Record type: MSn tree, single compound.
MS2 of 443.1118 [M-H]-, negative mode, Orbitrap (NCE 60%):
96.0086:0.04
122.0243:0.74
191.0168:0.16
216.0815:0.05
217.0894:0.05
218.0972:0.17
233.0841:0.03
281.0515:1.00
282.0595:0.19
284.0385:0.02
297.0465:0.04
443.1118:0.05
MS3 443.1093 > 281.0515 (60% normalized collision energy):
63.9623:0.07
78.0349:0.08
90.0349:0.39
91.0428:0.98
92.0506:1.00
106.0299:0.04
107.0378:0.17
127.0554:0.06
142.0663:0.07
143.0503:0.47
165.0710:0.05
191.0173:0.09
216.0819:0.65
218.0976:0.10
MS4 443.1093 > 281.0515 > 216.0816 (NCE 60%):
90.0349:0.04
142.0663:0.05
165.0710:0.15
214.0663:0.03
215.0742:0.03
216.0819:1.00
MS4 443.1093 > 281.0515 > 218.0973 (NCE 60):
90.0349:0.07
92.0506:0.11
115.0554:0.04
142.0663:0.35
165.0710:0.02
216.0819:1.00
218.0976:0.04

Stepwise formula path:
C22H23N2O4S2- -(C6H12NO2S)-> C16H11NO2S-
Provide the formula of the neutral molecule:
C22H24N2O4S2
Give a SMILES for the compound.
O=S(=O)(Nc1ccc(S(=O)(=O)NC2CCCCC2)cc1)c1ccc2ccccc2c1
